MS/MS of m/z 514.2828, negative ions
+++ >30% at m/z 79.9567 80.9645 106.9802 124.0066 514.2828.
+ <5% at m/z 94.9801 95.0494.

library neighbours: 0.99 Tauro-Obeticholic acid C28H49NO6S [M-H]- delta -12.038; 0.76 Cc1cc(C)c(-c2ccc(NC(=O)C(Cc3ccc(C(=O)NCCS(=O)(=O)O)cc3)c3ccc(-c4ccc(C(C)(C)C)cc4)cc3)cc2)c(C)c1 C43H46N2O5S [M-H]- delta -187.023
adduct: [M-H]-
formula: C26H45NO7S
fragments: 124.0066 C2H6NO3S-, 106.9802 C2H3O3S-, 80.9645 HO3S-, 79.9567 O3S-
class: Lipids and lipid-like molecules > Steroids and steroid derivatives
np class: Terpenoids / Steroids
smiles: C1CC(O)CC2CC(O)C3C(CC(O)C4(C)C(C(C)CCC(=O)NCCS(=O)(=O)O)CCC34)C12C
instrument: Orbitrap ID-X
collision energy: stepped or merged NCE 20/60/75
